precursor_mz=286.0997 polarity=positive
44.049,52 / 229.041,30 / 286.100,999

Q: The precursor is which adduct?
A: [M+H]+
Q: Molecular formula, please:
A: C17H16ClNO
Q: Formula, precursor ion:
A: C17H17ClNO+
Q: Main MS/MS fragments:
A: 44.049 C2H6N+
Q: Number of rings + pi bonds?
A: 10
Q: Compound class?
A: Benzoxepines / Dibenzoxepines
Q: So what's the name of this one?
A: Asenapine
Q: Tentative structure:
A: CN1CC2c3ccccc3Oc3ccc(Cl)cc3C2C1
Q: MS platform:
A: Orbitrap ID-X
Q: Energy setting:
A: NCE 20
